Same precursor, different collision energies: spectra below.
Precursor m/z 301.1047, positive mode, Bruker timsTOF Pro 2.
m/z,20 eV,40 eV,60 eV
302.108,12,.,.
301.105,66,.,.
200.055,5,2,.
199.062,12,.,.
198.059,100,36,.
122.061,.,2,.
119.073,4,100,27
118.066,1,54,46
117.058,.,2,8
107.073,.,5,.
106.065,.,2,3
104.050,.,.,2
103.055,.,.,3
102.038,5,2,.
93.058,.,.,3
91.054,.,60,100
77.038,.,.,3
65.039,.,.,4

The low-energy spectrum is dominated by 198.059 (C9H12NO2S+), the high-energy spectrum by 91.054 (C7H7+).
- How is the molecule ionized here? [M+H]+
- Which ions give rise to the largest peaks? 198.059 C9H12NO2S+, 119.073 C8H9N+, 118.066 C8H8N+, 91.054 C7H7+
- What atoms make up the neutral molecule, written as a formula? C13H20N2O2S2
- Resolved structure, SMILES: Cc1c(CN2CCSCC2)cccc1NS(C)(=O)=O
